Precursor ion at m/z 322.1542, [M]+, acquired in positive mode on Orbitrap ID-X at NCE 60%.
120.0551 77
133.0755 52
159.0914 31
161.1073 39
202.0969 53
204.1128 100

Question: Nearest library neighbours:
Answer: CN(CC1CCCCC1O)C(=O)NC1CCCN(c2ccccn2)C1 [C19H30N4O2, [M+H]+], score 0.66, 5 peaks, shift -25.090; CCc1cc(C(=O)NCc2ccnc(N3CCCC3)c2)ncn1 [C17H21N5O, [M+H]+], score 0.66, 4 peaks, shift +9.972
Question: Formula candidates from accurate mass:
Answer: C14H27FN2OS2 (-0.4 ppm), C17H18N6O (+1.7 ppm), C9H22N8O3S (+3.7 ppm), C16H28ClFOS (+4.4 ppm); 21 CHNOPSFCl formulas within 5 ppm
Question: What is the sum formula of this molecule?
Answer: C17H18N6O
Question: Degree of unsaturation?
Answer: 12
